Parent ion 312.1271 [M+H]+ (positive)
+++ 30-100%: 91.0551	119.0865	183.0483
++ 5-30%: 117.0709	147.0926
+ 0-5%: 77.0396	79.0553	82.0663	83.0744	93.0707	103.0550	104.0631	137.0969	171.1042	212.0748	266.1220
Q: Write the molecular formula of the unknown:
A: C15H21NO4S
Q: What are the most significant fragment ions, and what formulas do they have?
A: 183.0483 C9H11O2S+; 119.0865 C9H11+; 91.0551 C7H7+
Q: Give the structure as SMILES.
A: CC(C)c1ccc(S(=O)(=O)N2CCCC(C(=O)O)C2)cc1
Q: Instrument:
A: Bruker timsTOF Pro 2
Q: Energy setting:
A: 40 eV
Q: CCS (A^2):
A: 169.4
